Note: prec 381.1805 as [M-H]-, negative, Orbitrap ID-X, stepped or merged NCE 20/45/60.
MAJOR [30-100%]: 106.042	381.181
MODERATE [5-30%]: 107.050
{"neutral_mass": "382.1893", "formula": "C22H26N2O4", "smiles": "CCOc1ccc(CC(=O)Nc2ccc(N3CCCCC3=O)c(OC)c2)cc1"}
